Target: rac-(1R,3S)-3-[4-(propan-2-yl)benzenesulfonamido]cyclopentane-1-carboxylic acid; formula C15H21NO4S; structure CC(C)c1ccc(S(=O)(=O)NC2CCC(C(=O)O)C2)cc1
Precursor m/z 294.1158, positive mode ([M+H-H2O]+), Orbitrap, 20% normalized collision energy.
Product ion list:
strong (above 30% of base peak):
183.0475 [C9H11O2S+]
medium (5-30%):
294.1164 [C15H20NO3S+]	178.0761	141.0696	137.0959	79.0209
weak (below 5%):
177.0739	176.0711	91.0541 [C7H7+]
